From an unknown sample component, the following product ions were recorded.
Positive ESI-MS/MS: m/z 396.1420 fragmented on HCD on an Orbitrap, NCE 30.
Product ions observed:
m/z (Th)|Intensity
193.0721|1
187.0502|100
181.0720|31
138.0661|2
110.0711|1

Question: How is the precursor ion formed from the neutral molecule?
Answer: [M+H]+
Question: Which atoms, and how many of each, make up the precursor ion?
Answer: C18H18N7O4+
Question: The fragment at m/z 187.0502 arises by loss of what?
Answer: C8H11N5O2
Question: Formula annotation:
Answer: C18H17N7O4
Question: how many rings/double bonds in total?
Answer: 14
Question: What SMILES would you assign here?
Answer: Cn1ccnc1C1(CNC(=O)c2ccc(-n3cc[nH]c3=O)cc2)NC(=O)NC1=O
